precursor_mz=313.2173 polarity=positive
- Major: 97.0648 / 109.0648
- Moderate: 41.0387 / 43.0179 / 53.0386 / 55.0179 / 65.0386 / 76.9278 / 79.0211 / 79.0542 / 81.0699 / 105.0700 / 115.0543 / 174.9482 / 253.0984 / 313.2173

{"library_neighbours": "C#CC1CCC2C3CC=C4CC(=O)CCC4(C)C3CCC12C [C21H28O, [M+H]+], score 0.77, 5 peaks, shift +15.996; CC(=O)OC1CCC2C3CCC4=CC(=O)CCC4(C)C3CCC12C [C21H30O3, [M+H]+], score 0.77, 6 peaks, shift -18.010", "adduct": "[M+H]+", "formula": "C21H28O2", "fragments": "109.0648 C7H9O+; 97.0648 C6H9O+; 79.0542 C6H7+", "class": "Oxosteroids", "name": "16-Dehydroprogesterone", "smiles": "CC(=O)C1=CCC2C3CCC4=CC(=O)CCC4(C)C3CCC12C", "instrument": "Orbitrap ID-X, MSn scans merged into one pseudo-MS2", "collision_energy": "merged NCE 20/30/40/60"}
